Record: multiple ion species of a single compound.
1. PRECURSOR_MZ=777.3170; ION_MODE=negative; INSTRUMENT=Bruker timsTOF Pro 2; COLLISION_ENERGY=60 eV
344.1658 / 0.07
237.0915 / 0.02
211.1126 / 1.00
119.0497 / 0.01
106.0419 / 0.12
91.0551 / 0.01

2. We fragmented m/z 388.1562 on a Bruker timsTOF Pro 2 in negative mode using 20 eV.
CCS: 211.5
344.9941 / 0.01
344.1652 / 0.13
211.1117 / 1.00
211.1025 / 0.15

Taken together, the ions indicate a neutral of 389.1621 from 777.3170 as [2M-H]-; 389.1635 from 388.1562 as [M-H]-.
Q: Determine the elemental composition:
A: C24H23NO4
Q: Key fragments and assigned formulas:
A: from the [2M-H]- precursor, 344.1658 C23H22NO2-, 211.1126 C15H15O-, 106.0419 C7H6O-
Q: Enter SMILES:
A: Cc1cccc(COc2cccc(CC(=O)Nc3cccc(CC(=O)O)c3)c2)c1
